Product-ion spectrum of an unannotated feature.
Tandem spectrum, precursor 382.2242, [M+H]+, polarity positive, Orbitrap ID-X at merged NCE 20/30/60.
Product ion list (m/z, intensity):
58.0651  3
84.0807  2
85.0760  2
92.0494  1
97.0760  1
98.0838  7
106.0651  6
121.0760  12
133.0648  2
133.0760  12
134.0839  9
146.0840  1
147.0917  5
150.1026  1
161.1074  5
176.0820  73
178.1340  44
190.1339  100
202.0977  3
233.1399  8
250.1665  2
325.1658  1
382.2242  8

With [M+H]+ as the ion type, we get M = 382.2242 - 1.0073 = 381.2169.
19 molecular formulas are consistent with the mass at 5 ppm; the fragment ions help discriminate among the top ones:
C21H27N5O2 +1.2 ppm, 100%
C18H28FN5O3 -1.8 ppm, 100%
C19H32N3O3P -3.2 ppm, 97%
C16H28ClN9 +3.4 ppm, 99%
No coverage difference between C21H27N5O2 and C18H28FN5O3 was observed; formula = C21H27N5O2 (+1.2 ppm, RDBE 11).
Fragment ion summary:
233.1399 C12H17N4O+, loss of C9H11NO
190.1339 C11H16N3+, loss of C10H12N2O2
178.1340 C10H16N3+, loss of C11H12N2O2
176.0820 C9H10N3O+, loss of C12H18N2O
134.0839 C8H10N2+, loss of C13H18N3O2
133.0760 C8H9N2+, loss of C13H19N3O2
121.0760 C7H9N2+, loss of C14H19N3O2
106.0651 C7H8N+, loss of C14H20N4O2
98.0838 C5H10N2+, loss of C16H18N3O2
Parts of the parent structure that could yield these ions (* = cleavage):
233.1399 *C(=O)NCc1ccc(N2CCN(C)CC2)nc1
190.1339 *Cc1ccc(N2CCN(C)CC2)nc1
178.1340 *c1ccc(N2CCN(C)CC2)nc1
98.0838 *N1CCN(C)CC1
Note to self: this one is CN1CCN(c2ccc(CNC(=O)NC3c4ccccc4CC3O)cn2)CC1, C21H27N5O2.
